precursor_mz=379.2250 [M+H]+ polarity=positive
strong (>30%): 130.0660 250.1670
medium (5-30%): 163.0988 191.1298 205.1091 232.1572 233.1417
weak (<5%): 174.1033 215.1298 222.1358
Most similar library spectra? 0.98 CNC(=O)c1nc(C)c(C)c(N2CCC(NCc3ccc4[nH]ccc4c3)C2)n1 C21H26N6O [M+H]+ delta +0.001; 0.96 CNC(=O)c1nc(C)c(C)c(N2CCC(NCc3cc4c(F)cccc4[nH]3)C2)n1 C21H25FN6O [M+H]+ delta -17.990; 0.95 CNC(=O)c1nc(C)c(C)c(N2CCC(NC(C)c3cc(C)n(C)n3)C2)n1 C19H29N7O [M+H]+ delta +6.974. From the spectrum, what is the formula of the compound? C21H26N6O. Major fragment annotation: 250.1670 C12H20N5O+, 233.1417 C12H17N4O+, 130.0660 C9H8N+. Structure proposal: Cc1nc(C(=O)NC)nc(N2CCC(NCc3cccc4cc[nH]c34)C2)c1C. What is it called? 4-[(3R)-3-{[(1H-indol-7-yl)methyl]amino}pyrrolidin-1-yl]-N,5,6-trimethylpyrimidine-2-carboxamide. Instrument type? Bruker timsTOF Pro 2. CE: 40 eV. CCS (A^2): 190.6.
